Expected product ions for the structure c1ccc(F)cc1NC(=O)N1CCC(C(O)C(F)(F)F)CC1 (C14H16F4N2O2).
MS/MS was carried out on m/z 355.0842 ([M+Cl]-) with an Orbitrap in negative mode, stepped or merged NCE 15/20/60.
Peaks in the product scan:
- Major, 30-100%: 112.0764 [C6H10NO-] / 319.1071 [C14H15F4N2O2-] / 355.0834
- Moderate, 5-30%: 68.9953 [CF3-] / 218.0563
